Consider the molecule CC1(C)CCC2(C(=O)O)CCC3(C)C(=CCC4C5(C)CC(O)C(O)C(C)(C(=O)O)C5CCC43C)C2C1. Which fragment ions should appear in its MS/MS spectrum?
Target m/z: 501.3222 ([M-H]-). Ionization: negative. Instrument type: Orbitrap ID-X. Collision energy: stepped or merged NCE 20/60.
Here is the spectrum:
75.008 [0.18],
405.280 [0.02],
409.275 [0.18],
421.311 [0.11],
425.306 [0.29],
437.306 [0.22],
439.322 [0.21],
455.316 [0.07],
465.302 [0.02],
483.312 [0.16],
501.322 [1.00]
